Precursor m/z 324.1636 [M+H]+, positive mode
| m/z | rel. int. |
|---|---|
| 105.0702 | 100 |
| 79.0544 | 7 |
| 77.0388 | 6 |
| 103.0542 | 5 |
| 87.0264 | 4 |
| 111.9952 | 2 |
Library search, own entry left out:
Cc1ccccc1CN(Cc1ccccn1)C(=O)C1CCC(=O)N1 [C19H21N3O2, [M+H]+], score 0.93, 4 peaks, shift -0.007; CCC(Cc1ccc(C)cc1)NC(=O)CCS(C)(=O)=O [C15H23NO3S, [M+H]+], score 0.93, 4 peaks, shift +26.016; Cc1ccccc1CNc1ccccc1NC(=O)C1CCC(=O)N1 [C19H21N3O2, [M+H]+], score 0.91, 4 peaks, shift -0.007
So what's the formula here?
C17H25NO3S
Assign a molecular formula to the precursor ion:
C17H26NO3S+
Product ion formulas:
105.0702 C8H9+, 103.0542 C8H7+, 79.0544 C6H7+, 77.0388 C6H5+
Which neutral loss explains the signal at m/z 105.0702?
C9H17NO3S
Resolved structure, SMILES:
Cc1cccc(C2(C(=O)NCCCS(C)(=O)=O)CCCC2)c1
Name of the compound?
N-(3-methanesulfonylpropyl)-1-(3-methylphenyl)cyclopentane-1-carboxamide
Which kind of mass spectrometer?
Bruker timsTOF Pro 2
Energy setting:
60 eV
CCS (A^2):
175.1
